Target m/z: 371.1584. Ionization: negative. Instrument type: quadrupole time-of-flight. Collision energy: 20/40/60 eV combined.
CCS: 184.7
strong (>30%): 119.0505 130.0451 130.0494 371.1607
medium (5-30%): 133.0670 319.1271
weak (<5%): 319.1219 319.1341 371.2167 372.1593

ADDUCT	[M-H]-
CANDIDATE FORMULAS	C18H23F3N2O3 (-1.1 ppm), C21H22F2N2O2 (+2.0 ppm), C15H25ClN6O3 (-5.3 ppm), C12H24N10S2 (+8.0 ppm), C11H26F2N8S2 (-8.9 ppm); 82 CHNOPSFCl formulas within 10 ppm
FORMULA	C18H23F3N2O3
FRAGMENTS	119.0505 C8H7O-
SMILES	COC1(C(F)(F)F)CCN(C(=O)NC(C)C2COc3ccccc32)CC1
